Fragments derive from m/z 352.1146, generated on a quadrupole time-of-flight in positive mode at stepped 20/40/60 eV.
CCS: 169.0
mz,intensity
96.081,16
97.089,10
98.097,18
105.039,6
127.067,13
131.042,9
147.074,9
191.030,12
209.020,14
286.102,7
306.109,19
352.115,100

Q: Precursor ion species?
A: [M+H]+
Q: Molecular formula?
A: C13H19F2N3O4S
Q: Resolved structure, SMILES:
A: Cc1nn(C)c(S(=O)(=O)N2CCCC(C)C2C(=O)O)c1C(F)F
